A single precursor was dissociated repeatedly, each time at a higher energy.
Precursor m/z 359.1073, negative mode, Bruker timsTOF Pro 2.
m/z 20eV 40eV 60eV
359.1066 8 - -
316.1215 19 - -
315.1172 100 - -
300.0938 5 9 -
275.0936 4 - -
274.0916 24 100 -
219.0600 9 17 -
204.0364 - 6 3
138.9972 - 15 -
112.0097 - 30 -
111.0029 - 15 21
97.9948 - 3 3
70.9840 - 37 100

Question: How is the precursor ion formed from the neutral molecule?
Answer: [M-H]-
Question: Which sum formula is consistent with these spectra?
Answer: C18H20N2O4S
Question: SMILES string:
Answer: COc1cccc(C2(C(=O)NCc3nc(C(=O)O)cs3)CCCC2)c1
